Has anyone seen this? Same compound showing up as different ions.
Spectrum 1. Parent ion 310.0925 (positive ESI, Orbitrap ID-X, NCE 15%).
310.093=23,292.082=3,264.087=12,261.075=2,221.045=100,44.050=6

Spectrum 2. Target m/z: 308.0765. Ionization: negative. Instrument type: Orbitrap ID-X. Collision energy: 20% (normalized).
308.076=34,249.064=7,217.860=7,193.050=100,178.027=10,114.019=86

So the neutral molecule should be 309.0852 from 310.0925 as [M+H]+, 309.0838 from 308.0765 as [M-H]-.
- Top-ranked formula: C14H15NO7
- Main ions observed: from the [M+H]+ precursor, 264.087 C13H14NO5+, 221.045 C11H9O5+, 44.050 C2H6N+
- Resolved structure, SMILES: COc1c(O)c(C)cc2oc(NC(C)C(=O)O)c(O)c(=O)c12
